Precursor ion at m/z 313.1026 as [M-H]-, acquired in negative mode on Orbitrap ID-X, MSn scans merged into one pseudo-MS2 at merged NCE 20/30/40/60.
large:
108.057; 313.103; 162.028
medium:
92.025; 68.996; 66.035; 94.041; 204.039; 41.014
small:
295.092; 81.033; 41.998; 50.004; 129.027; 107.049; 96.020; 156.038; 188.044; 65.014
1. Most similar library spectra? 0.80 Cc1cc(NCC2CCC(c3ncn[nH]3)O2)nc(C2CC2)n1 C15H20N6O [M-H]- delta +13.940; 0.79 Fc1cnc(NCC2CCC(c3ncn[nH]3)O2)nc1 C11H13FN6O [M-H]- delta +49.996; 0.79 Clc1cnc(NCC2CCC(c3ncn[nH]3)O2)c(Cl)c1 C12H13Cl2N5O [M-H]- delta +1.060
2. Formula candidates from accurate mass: C11H24Cl2N4S (0.0 ppm), C14H19FN2O3S (-0.5 ppm), C13H21ClF2O4 (+0.7 ppm), C12H13F3N6O (-1.3 ppm), C15H12F2N6 (+2.3 ppm); 26 CHNOPSFCl formulas within 5 ppm
3. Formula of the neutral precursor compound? C12H13F3N6O
4. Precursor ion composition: C12H12F3N6O-
5. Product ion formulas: 295.092 C12H10F3N6-, 204.039 C7H5F3N3O-, 162.028 C5H3F3N3-, 108.057 C5H6N3-, 94.041 C4H4N3-, 92.025 C4H2N3-, 68.996 CF3-, 66.035 C4H4N-
6. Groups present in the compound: pyrimidine; trifluoromethyl
7. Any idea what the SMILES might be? FC(F)(F)c1ccnc(NCC2CCC(c3ncn[nH]3)O2)n1
